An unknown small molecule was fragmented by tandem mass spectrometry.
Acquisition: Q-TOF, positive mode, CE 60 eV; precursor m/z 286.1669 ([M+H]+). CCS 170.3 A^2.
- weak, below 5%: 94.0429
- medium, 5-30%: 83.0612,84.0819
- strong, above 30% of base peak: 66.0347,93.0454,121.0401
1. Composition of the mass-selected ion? C15H20N5O+
2. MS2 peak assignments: 121.0401 C6H5N2O+, 93.0454 C5H5N2+, 84.0819 C5H10N+, 83.0612 C4H7N2+, 66.0347 C4H4N+
3. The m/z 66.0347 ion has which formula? C4H4N+
4. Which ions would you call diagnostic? 84.0819 = tetrahydropyridinium (piperidine type)
5. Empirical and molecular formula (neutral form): C15H19N5O
6. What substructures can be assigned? amide, piperidine, imidazole, pyrimidine
7. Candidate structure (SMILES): Cc1ncncc1C(=O)N1CCCC(n2ccnc2C)C1
